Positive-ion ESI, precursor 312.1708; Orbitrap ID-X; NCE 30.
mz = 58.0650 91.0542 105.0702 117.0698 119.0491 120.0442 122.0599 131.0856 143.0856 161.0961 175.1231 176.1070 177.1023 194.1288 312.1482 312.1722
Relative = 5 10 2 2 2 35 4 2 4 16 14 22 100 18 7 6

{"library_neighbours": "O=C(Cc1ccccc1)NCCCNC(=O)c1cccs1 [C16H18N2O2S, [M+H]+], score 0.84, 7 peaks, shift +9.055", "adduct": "[M+H]+", "formula": "C18H21N3O2", "fragments": "177.1023 C10H13N2O+, 176.1070 C11H14NO+, 120.0442 C7H6NO+", "groups": "amide, benzene ring, pyridine", "name": "6-Methyl-N-(3-phenylacetylamino-propyl)-nicotinamide", "smiles": "c1nc(C)ccc1C(=O)NCCCNC(=O)Cc1ccccc1"}
